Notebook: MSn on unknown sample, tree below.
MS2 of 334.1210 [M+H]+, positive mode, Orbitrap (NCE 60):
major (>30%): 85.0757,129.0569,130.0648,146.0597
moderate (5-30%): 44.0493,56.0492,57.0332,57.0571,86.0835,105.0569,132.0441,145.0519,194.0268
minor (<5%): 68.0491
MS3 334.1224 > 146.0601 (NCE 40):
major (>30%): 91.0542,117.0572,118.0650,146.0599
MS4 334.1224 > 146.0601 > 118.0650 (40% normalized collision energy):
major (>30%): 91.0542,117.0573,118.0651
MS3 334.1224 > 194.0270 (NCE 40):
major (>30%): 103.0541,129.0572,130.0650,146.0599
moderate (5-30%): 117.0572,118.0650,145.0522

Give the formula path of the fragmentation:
C16H20N3O3S+ -(C7H12N2O)-> C9H8NO2S+
Question: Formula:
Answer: C16H19N3O3S
Question: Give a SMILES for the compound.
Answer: c12cccc(S(=O)(=O)N3CCN(C(=O)CC)CC3)c1ccnc2
